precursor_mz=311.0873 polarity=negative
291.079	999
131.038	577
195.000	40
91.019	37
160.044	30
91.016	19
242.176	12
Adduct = [M-H]-
Candidate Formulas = C14H17FN2O3S (+0.6 ppm), C17H13F5 (+2.7 ppm), C14H14F2N2O4 (+7.7 ppm); 58 CHNOPSFCl formulas within 10 ppm
Formula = C14H17FN2O3S
Precursor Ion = C14H16FN2O3S-
Smiles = CC(=O)Nc1cc(S(=O)(=O)N2CCCC3CC32)ccc1F
Instrument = Bruker timsTOF Pro 2
Collision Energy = 20/40/60 eV combined
Ccs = 176.2
